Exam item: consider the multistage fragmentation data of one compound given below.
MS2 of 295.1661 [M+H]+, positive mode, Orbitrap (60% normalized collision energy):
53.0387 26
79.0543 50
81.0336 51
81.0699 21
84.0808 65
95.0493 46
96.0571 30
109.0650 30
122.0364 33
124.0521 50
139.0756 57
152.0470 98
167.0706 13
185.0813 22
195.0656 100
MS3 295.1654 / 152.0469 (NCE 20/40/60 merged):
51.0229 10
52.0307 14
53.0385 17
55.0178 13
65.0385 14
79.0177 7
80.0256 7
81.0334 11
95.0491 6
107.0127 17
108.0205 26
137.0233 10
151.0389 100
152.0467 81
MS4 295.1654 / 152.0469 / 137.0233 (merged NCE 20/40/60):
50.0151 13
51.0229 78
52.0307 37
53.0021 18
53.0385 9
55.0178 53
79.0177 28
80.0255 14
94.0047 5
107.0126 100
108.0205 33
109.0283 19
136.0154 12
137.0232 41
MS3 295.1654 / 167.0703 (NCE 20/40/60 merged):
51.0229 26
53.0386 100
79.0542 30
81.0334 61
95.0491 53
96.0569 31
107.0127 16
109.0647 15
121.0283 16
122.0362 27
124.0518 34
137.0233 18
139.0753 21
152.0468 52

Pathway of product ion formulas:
C15H23N2O4+, minus C7H15N2O gives C8H8O3+, minus CH3 gives C7H5O3+
C15H23N2O4+, minus C6H12N2O gives C9H11O3+
- Empirical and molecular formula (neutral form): C15H22N2O4
- Proposed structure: COc1cc(C(=O)NC2CCCNC2)cc(OC)c1OC
- Compound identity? troxipide
